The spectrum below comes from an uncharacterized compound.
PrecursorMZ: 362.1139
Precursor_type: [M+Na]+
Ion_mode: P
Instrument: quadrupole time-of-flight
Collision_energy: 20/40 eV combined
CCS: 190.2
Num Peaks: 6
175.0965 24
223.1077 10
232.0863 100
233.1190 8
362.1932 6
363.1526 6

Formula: C17H22ClNO4
Smiles: COC(C)(C(=O)O)C(=O)N1CCC(Cc2ccccc2Cl)CC1
